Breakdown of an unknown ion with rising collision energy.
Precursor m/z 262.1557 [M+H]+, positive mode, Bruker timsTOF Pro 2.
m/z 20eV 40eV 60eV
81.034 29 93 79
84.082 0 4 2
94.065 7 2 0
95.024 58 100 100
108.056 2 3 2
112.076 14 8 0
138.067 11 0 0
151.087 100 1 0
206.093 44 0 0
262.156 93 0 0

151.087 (C8H11N2O+) dominates at low energy and 95.024 (C4H3N2O+) at high energy.
1. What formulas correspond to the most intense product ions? 206.093 C10H12N3O2+, 151.087 C8H11N2O+, 138.067 C6H8N3O+, 112.076 C6H10NO+, 95.024 C4H3N2O+, 81.034 C5H5O+
2. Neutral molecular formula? C14H19N3O2
3. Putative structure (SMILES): CN(Cc1ccoc1)C(=O)c1cnn(C(C)(C)C)c1
4. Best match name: 1-tert-butyl-N-[(furan-3-yl)methyl]-N-methyl-1H-pyrazole-4-carboxamide
